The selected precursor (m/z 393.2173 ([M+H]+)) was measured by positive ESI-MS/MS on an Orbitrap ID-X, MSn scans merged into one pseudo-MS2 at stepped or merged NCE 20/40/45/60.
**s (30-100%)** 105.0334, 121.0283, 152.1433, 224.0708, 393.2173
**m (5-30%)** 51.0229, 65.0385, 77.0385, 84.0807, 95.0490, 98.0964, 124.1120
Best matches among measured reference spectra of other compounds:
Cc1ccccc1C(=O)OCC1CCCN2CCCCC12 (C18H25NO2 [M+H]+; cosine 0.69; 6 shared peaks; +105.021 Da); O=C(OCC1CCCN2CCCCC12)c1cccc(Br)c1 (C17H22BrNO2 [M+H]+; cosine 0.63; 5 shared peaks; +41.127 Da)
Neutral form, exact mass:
392.2100
Formula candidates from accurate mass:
C24H28N2O3 (+0.1 ppm), C18H34Cl2N4O (-2.4 ppm), C14H29FN8O2S (-4.6 ppm); 32 CHNOPSFCl formulas within 5 ppm
Which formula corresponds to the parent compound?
C24H28N2O3
Precursor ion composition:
C24H29N2O3+
Peak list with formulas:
224.0708 C14H10NO2+; 152.1433 C10H18N+; 121.0283 C7H5O2+; 105.0334 C7H5O+; 95.0490 C6H7O+
Substructure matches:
ester; amide; tertiary amine; benzene ring; piperidine
What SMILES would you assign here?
O=C(Nc1ccc(C(=O)OCC2CCCN3CCCCC23)cc1)c1ccccc1
